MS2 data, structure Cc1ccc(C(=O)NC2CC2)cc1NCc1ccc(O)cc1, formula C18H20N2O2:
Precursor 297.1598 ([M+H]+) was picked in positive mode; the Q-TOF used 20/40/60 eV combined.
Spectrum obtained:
> 30 %	107.0495 [C7H7O+]; 240.1025 [C15H14NO2+]
5–30 %	77.0386 [C6H5+]; 106.0655 [C7H8N+]; 212.1073 [C14H14NO+]
≤ 5 %	79.0543 [C6H7+]; 134.0603 [C8H8NO+]; 169.0889 [C12H11N+]; 195.0811 [C14H11O+]; 196.0785; 197.0833 [C13H11NO+]
